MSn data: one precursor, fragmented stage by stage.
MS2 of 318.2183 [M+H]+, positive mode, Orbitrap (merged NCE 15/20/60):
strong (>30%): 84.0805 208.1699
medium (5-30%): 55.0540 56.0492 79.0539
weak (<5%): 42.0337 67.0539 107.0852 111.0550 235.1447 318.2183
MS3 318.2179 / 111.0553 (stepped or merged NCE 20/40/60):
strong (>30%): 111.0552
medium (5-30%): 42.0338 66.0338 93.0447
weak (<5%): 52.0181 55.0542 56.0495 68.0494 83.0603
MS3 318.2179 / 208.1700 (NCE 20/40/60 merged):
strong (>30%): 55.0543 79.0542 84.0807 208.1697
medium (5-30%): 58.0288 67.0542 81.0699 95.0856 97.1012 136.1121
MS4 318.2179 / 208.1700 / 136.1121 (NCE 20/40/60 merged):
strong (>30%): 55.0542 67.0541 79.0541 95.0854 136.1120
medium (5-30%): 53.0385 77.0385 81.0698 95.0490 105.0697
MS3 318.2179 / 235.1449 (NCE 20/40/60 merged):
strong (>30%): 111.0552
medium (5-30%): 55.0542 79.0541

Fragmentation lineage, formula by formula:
C18H28N3O2+, minus C13H21NO gives C5H7N2O+
C18H28N3O2+, minus C5H6N2O gives C13H22NO+, minus C4H8O gives C9H14N+
What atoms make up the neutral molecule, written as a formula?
C18H27N3O2
Putative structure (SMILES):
Cc1ccc(OC2CCN(C(=O)CCC3CCCC3)CC2)nn1
